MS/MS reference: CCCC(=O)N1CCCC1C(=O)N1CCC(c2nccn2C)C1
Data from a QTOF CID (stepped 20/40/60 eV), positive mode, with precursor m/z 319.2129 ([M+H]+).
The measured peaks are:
70.0656[70] = C4H8N+
123.0921[9] = C7H11N2+
140.1073[43] = C8H14NO+
152.1186[41] = C8H14N3+
168.1023[24] = C9H14NO2+
249.1713[5] = C13H21N4O+
319.2133[100] = C17H27N4O2+
